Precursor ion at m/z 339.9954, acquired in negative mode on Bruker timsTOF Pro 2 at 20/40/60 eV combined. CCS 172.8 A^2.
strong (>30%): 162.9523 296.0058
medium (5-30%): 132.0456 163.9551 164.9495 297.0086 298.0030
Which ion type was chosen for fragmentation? [M-H]-
Composition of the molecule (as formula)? C15H10Cl2FNO3
2D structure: c1c(F)c(Cl)cc(Cl)c1C(=O)Nc1ccccc1CC(=O)O
